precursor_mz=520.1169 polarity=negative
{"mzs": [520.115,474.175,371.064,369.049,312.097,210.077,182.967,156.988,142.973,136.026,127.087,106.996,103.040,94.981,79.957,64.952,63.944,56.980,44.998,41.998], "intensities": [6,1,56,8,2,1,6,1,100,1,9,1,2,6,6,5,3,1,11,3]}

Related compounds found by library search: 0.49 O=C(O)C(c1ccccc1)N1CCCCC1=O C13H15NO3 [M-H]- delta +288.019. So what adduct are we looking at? [M+HCOO]-. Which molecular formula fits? C20H30ClN3O2S3. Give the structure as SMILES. CN(C)CCSSCCNC(=O)C1CCN(C(=O)CSc2ccc(Cl)cc2)CC1. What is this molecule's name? 6H05. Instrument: Orbitrap ID-X, MSn scans merged into one pseudo-MS2. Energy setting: stepped or merged NCE 15/20/40/60.
